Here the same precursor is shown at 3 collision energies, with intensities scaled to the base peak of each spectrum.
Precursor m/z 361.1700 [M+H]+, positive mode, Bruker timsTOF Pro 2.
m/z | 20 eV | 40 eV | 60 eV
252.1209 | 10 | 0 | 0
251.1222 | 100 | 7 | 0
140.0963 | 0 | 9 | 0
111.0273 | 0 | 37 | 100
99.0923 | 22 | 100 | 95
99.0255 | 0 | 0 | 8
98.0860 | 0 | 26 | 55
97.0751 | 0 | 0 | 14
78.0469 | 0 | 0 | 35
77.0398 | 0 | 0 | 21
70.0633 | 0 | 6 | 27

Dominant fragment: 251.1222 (C13H19N2OS+) at low energy, 111.0273 (C6H7S+) at high energy.
fragments	251.1222 C13H19N2OS+; 111.0273 C6H7S+; 99.0923 C5H11N2+; 97.0751 C5H9N2+; 70.0633 C4H8N+
formula	C18H24N4O2S
name	1-[3-(3-cyclopropyl-1,2,4-oxadiazol-5-yl)-4-methylpiperazin-1-yl]-3-(5-methylthiophen-2-yl)propan-1-one
smiles	Cc1ccc(CCC(=O)N2CCN(C)C(c3nc(C4CC4)no3)C2)s1
